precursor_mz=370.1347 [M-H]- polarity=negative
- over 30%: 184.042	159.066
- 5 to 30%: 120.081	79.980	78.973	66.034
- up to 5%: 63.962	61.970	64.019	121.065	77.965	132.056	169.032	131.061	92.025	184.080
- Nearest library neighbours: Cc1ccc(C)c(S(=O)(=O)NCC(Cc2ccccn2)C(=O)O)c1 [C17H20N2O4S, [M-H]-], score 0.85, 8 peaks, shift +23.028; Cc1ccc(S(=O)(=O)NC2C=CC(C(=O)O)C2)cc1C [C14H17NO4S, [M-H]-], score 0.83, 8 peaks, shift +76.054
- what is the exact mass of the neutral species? 371.1416
- Which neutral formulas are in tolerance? C18H21N5O2S (+1.0 ppm), C12H27Cl2N7S (-1.6 ppm), C15H28ClFNO4P (-2.4 ppm), C15H19F2N5O4 (+3.9 ppm); 36 CHNOPSFCl formulas within 5 ppm
- Give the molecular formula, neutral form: C18H21N5O2S
- Calc. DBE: 11
- Candidate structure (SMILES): Cc1ccc(C)c(S(=O)(=O)NCCNc2ccc(-n3cccc3)nn2)c1
- Which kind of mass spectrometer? Orbitrap ID-X
- Collision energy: NCE 60
